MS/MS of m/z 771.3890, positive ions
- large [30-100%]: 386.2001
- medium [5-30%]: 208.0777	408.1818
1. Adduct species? [2M+H]+
2. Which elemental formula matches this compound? C20H24FN5O2
3. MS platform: Bruker timsTOF Pro 2
4. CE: stepped 20/40/60 eV
5. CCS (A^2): 276.5
